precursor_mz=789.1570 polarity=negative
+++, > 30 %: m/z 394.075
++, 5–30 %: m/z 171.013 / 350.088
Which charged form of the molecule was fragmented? [2M-H]-
What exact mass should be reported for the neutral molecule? 395.0839
Best-fit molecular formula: C18H18FNO6S
Can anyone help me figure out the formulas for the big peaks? 171.013 C7H7O3S-
Q: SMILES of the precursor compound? COc1ccc(S(=O)(=O)N2CCOCC2c2cccc(F)c2)cc1C(=O)O
Which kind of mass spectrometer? Bruker timsTOF Pro 2
CE: 20 eV
Collision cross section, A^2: 262.1
